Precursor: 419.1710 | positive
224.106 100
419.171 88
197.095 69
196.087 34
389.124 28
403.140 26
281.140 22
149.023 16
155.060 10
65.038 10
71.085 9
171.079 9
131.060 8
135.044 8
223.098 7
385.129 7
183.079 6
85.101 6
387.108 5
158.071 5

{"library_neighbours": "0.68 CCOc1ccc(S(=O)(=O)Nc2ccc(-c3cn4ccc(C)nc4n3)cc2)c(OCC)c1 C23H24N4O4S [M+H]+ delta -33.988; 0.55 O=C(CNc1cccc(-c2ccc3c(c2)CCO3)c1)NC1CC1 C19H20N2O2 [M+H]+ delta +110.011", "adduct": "[M+H]+", "formula": "C23H22N4O4", "groups": "amide, methoxy, benzene ring, imidazole, pyrimidine", "smiles": "COc1cc(C(=O)Nc2ccc(-c3cn4ccc(C)nc4n3)cc2)cc(OC)c1OC", "name": "3,4,5-trimethoxy-N-(4-(7-methylimidazo[1,2-a]pyrimidin-2-yl)phenyl)benzamide", "instrument": "Orbitrap ID-X, MSn scans merged into one pseudo-MS2", "collision_energy": "stepped or merged NCE 20/40/45/60"}
